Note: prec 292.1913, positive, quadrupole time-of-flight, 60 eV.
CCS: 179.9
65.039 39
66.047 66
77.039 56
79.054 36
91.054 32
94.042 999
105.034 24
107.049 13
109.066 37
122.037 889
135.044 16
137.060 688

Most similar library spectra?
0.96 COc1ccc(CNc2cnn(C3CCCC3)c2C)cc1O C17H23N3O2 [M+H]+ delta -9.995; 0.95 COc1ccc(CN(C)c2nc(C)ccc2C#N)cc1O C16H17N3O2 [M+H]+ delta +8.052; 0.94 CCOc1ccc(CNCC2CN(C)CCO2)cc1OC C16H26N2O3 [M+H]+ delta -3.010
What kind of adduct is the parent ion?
[M+H]+
Candidate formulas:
C14H26FNO4 (-1.9 ppm), C17H25NO3 (+2.0 ppm), C12H26ClN5O (+4.9 ppm), C10H22FN7O2 (+7.3 ppm); 9 CHNOPSFCl formulas within 10 ppm
Assigned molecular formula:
C17H25NO3
Annotate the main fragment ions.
137.060 C8H9O2+, 122.037 C7H6O2+, 94.042 C6H6O+, 77.039 C6H5+, 66.047 C5H6+
Compound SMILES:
C12CN(Cc3ccc(OC)c(OCCC)c3)CC1C2CO
